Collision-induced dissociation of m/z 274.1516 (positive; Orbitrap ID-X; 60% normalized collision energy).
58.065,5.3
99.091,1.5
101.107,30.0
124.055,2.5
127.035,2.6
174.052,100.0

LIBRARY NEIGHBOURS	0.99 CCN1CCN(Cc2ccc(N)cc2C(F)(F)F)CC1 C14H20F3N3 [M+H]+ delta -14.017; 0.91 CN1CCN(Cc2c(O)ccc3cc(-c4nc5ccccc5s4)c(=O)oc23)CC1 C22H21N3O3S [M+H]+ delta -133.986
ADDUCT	[M+H]+
NEUTRAL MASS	273.1453
FORMULA	C13H18F3N3
PRECURSOR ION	C13H19F3N3+
FRAGMENTS	174.052 C8H7F3N+, 101.107 C5H13N2+, 58.065 C3H8N+
SMILES	CN1CCN(Cc2ccc(N)cc2C(F)(F)F)CC1
